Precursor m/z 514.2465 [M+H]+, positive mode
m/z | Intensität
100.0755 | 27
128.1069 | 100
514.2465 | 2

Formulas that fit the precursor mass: C21H38ClF6N3S (+2.5 ppm), C25H37ClFN3O5 (-2.6 ppm), C19H35ClF3N9S (+3.0 ppm), C29H31N5O4 (+3.2 ppm), C23H38F3NO6S (+4.0 ppm); 116 CHNOPSFCl formulas within 5 ppm
Neutral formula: C29H31N5O4
Class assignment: Benzene and substituted derivatives / Anilides
Groups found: amide; methoxy; tertiary amine; aniline nitrogen; benzene ring; morpholine; pyrimidine
Structure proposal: C1COCCN1CCCOc1cc2ncnc(Nc3ccc(NC(=O)c4ccccc4)cc3)c2cc1OC
Instrument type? Orbitrap ID-X
Which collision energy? merged NCE 20/30/60
